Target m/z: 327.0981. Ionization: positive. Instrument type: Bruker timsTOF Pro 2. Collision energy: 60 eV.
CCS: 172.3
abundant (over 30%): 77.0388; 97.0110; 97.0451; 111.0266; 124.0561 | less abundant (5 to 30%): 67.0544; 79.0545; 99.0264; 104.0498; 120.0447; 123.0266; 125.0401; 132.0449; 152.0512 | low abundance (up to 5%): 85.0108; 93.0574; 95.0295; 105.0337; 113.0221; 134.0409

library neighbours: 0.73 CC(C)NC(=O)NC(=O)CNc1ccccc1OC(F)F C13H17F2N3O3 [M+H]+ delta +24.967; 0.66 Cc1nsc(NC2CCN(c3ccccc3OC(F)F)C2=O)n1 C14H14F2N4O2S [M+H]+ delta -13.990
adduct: [M+H]+
formula: C15H16F2N2O2S
precursor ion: C15H17F2N2O2S+
fragments: 111.0266 C6H7S+, 97.0110 C5H5S+, 77.0388 C6H5+
name: 2-{[2-(difluoromethoxy)phenyl]amino}-N-[2-(thiophen-2-yl)ethyl]acetamide
smiles: O=C(CNc1ccccc1OC(F)F)NCCc1cccs1
